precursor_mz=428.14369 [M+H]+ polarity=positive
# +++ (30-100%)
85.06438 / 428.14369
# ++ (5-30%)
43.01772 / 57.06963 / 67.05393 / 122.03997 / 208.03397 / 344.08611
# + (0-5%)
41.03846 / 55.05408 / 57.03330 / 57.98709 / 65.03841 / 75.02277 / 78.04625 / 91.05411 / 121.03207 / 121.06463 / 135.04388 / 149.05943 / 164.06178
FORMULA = C22H22FN3O3S
SMILES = c1c(OC)cccc1C(=O)CSc1nnc(-c2ccc(F)cc2)n1CC1CCCO1
INSTRUMENT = Orbitrap ID-X, MSn scans merged into one pseudo-MS2
COLLISION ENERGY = stepped or merged NCE 20/40/45/60
